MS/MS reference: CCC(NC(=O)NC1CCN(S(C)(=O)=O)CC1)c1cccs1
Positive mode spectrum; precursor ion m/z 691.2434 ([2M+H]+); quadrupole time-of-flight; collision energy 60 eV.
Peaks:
<5% | 84.081 [C5H10N+],180.079 [C5H14N3O2S+],205.069
5-30% | 97.010 [C5H5S+],179.085 [C6H15N2O2S+]
>30% | 125.042 [C7H9S+],162.059 [C6H12NO2S+]
Ion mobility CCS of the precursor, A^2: 256.3
